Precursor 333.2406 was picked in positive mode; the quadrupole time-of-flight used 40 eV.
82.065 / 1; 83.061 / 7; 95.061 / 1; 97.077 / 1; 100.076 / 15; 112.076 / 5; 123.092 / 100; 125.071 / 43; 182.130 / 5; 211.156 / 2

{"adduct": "[M+H]+", "formula": "C17H28N6O", "fragments": "182.130 C9H16N3O+, 125.071 C6H9N2O+, 123.092 C7H11N2+, 112.076 C6H10NO+, 100.076 C5H10NO+, 83.061 C4H7N2+", "smiles": "Cc1cc(C(C)NCC2OCCN(C)C2c2cncn2C)nn1C"}
